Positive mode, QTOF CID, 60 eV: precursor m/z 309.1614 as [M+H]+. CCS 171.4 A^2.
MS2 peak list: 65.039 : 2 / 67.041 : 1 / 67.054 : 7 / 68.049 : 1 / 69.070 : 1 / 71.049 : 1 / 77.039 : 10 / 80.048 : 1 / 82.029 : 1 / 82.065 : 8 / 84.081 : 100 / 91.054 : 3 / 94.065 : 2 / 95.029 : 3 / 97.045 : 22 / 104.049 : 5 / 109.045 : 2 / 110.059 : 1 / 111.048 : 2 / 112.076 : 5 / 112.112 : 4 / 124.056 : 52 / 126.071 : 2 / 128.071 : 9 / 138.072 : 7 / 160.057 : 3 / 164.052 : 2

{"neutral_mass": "308.1536", "precursor_ion": "C16H22FN2O3+", "fragments": "124.056 C7H7FN+, 97.045 C6H6F+, 84.081 C5H10N+", "diagnostic_ions": "84.081 = tetrahydropyridinium (piperidine type), 77.039 = phenyl", "formula": "C16H21FN2O3", "rdbe": "7", "groups": "amide, carbamate, benzene ring, piperidine, aryl fluoride", "smiles": "CCOC(=O)N1CCCC(C(=O)Nc2ccc(C)cc2F)C1"}
